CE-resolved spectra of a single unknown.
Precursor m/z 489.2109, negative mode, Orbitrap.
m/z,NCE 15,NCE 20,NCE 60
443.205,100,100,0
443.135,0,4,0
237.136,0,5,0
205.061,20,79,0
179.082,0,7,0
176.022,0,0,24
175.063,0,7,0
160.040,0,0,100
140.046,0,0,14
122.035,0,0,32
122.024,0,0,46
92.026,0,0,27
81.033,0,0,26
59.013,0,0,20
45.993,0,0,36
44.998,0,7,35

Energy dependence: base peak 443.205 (C21H27N6O5-) at low CE -> 160.040 (C9H6NO2-) at high CE.
adduct: [M+HCOO]-
formula: C21H28N6O5
smiles: CCC(NC(=O)Nc1cnn(CC(=O)N2CC(C)OC(C)C2)c1)c1cccc([N+](=O)[O-])c1
